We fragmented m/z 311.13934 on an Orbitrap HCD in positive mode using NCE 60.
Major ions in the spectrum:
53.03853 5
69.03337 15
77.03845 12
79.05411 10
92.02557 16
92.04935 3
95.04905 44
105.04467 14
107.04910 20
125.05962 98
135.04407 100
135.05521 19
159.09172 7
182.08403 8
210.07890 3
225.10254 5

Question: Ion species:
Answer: [M+H]+
Question: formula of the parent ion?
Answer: C18H19N2O3+
Question: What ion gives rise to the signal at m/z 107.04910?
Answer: C7H7O+
Question: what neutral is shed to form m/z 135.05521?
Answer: C11H12O2
Question: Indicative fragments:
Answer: 135.04407 = methylenedioxybenzyl or methoxybenzoyl, 77.03845 = phenyl
Question: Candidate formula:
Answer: C18H18N2O3
Question: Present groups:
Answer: amide; lactam; methoxy; benzene ring
Question: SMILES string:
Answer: c12ccccc1NC(=O)CC(C)N2C(=O)c1cccc(OC)c1
Question: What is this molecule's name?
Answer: 5-(3-methoxybenzoyl)-4-methyl-1,3,4,5-tetrahydro-2H-1,5-benzodiazepin-2-one
